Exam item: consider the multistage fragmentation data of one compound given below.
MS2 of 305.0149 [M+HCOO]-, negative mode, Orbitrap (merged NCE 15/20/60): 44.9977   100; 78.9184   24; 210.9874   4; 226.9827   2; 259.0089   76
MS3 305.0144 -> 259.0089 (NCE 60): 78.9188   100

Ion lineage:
C10H14BrN2O4- -(CH2O2)-> C9H12BrN2O2-
FORMULA: C9H13BrN2O2
SMILES: Cc1nc(NC(CO)CO)ccc1Br
